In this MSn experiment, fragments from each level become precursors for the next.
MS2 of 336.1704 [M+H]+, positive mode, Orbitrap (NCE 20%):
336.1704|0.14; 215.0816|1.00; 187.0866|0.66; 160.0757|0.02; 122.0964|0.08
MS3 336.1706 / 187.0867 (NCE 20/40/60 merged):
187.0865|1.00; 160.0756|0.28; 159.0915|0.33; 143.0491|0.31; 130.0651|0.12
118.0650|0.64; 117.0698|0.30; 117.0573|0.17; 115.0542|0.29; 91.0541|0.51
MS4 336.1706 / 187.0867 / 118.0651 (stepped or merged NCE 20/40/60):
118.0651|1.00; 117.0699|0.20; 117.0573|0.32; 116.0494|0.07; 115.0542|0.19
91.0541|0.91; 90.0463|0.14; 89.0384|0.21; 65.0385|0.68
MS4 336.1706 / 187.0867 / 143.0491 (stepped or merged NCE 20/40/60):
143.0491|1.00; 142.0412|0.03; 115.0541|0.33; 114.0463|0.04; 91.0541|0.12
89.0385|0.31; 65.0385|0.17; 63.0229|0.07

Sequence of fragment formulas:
C20H22N3O2+, minus C9H11NO gives C11H11N2O+, minus C3H3NO gives C8H8N+
C20H22N3O2+, minus C9H11NO gives C11H11N2O+, minus CH4N2 gives C10H7O+
Formula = C20H21N3O2
Smiles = Cc1ccc(-c2cc(=O)n(CC(=O)Nc3ccc(C)c(C)c3)[nH]2)cc1
Name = N-(3,4-DIMETHYLPHENYL)-2-[3-(4-METHYLPHENYL)-5-OXO-2,5-DIHYDRO-1H-PYRAZOL-1-YL]ACETAMIDE
